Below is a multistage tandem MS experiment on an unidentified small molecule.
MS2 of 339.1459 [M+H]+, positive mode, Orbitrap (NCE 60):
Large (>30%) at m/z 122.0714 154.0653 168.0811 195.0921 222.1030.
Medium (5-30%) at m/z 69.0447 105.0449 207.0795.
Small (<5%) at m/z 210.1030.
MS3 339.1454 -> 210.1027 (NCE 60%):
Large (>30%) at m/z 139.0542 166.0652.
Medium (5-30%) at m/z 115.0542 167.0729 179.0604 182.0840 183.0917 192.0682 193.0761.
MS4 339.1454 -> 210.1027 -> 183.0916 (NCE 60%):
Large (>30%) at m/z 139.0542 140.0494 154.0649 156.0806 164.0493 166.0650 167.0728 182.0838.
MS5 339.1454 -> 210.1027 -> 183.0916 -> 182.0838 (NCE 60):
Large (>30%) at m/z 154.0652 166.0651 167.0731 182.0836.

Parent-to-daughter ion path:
C18H19N4O3+ -(C5H7NO3)-> C13H12N3+ -(CHN)-> C12H11N2+ -(H)-> C12H10N2+
formula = C18H18N4O3
smiles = O=C(O)CCC(=O)N1CCc2[nH]cnc2C1c1cccc2[nH]ccc12
